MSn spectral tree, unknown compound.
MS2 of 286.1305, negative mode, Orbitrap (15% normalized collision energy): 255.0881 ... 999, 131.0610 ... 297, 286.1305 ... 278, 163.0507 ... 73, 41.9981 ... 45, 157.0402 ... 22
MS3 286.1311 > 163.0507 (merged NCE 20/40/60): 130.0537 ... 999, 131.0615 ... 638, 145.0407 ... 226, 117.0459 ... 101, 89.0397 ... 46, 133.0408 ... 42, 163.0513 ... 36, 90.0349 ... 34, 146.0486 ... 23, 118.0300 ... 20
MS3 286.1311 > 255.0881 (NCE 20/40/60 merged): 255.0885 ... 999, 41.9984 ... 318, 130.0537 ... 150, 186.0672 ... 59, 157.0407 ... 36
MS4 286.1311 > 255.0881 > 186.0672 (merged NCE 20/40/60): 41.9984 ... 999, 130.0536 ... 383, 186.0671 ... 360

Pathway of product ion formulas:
C14H16N5O2- -(CH5N)-> C13H11N4O2- -(C3H3NO)-> C10H8N3O-
1. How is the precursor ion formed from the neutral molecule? [M-H]-
2. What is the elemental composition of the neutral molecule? C14H17N5O2
3. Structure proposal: CNC(=O)NC1CN(C(=O)Cc2ccc3cn[nH]c3c2)C1
